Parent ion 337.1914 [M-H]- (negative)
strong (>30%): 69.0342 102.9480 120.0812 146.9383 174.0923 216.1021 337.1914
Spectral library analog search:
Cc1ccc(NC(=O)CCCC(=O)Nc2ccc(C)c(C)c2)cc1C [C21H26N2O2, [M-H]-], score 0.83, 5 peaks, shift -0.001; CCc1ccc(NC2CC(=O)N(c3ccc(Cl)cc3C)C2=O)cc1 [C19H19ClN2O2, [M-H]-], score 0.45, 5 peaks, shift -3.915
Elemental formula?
C21H26N2O2
Peak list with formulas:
216.1021 C13H14NO2-, 120.0812 C8H10N-, 69.0342 C4H5O-
Identified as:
N,N'-bis(2,3-dimethylphenyl)pentanediamide
What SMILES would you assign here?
c1(C)c(C)cccc1NC(=O)CCCC(=O)Nc1cccc(C)c1C
Which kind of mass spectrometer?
Orbitrap ID-X
Which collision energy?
stepped or merged NCE 20/30/60
